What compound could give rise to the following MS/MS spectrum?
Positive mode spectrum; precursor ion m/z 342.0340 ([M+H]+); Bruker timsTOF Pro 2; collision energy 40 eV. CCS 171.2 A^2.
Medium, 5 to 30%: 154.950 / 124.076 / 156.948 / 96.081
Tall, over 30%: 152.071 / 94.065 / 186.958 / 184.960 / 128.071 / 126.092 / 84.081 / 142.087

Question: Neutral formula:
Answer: C14H16BrNO4
Question: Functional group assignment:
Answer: carboxylic acid; amide; benzene ring; piperidine; aryl bromide
Question: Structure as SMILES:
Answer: C(Oc1cccc(Br)c1)C(=O)N1CCCC(C(=O)O)C1
Question: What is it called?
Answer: 1-[2-(3-bromophenoxy)acetyl]piperidine-3-carboxylic acid
